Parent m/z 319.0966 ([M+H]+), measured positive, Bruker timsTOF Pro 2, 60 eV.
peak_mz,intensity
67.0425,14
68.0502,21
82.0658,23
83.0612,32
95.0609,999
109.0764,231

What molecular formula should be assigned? C15H15ClN4O2
Resolved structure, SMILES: COc1c(Cl)cccc1-c1noc(CCc2ccn(C)n2)n1
